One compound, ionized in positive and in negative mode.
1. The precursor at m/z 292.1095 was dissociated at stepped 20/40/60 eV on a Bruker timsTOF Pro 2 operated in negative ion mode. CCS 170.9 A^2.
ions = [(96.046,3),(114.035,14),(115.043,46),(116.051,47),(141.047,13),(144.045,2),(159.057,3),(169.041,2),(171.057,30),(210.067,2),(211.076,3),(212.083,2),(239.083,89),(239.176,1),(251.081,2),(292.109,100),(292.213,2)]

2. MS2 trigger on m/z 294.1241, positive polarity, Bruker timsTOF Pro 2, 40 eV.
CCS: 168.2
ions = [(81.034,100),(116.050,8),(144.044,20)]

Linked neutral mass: 293.1168 from 292.1095 as [M-H]-; 293.1168 from 294.1241 as [M+H]+
FORMULA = C17H15N3O2
FRAGMENTS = from the [M-H]- precursor, 239.083 C14H11N2O2-; 171.057 C10H7N2O-; 116.051 C8H6N-; 115.043 C8H5N-; 114.035 C8H4N-
SMILES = N#CCCN(Cc1ccco1)C(=O)c1ccc2cc[nH]c2c1
NAME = N-(2-cyanoethyl)-N-[(furan-2-yl)methyl]-1H-indole-6-carboxamide
